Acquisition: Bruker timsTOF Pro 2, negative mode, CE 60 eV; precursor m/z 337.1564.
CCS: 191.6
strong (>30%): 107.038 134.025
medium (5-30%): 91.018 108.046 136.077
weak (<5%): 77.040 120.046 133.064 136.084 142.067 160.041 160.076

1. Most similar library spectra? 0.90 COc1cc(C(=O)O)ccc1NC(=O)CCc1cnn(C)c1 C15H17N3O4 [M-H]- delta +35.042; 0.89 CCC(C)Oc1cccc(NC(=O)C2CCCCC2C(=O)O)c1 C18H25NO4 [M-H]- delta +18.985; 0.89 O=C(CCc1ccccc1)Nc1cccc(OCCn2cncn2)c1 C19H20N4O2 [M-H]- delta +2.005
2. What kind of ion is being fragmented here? [M-H]-
3. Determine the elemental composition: C20H22N2O3
4. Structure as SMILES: CCOc1cccc(NC(=O)C2CCN(C(=O)c3ccccc3)C2)c1
